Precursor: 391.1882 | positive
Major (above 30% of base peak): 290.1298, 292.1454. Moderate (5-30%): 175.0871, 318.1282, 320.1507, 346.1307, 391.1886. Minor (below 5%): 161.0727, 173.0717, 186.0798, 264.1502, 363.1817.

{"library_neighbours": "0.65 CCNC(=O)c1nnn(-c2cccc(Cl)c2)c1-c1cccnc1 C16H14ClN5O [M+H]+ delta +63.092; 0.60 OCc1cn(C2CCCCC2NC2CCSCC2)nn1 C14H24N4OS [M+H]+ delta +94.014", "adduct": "[M+H]+", "neutral_mass": "390.1804", "formula": "C21H22N6O2", "smiles": "CCNC(=O)N1CCc2ccc(NC(=O)c3cn(-c4cccc(C)c4)nn3)cc21", "instrument": "Bruker timsTOF Pro 2", "collision_energy": "20 eV", "ccs": "197.0"}
